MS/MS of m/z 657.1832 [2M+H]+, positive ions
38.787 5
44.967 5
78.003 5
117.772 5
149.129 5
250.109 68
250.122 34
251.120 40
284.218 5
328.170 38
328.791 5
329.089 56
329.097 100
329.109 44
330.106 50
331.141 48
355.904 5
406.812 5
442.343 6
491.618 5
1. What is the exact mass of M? 328.0882
2. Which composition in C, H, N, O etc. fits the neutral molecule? C17H16N2O3S
3. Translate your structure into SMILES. CS(=O)(=O)Cc1ccc(C(=O)Nc2ccc3[nH]ccc3c2)cc1
4. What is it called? N-(1H-indol-5-yl)-4-(methanesulfonylmethyl)benzamide
5. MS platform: Bruker timsTOF Pro 2
6. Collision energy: 40 eV
7. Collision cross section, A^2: 237.5
